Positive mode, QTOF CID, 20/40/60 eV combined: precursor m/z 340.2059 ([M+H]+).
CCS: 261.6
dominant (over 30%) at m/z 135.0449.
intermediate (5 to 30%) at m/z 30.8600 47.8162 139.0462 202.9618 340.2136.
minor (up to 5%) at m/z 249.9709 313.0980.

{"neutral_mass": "339.1980", "candidate_formulas": "C14H30FN3O3S (-1.7 ppm), C17H29N3O2S (+1.7 ppm), C19H27F2NO2 (-7.0 ppm); 27 CHNOPSFCl formulas within 10 ppm", "formula": "C17H29N3O2S", "fragments": "139.0462 C7H9NS+", "smiles": "CSC1CCCC(NC(=O)N2CCC(N3CCCC3=O)CC2)C1"}
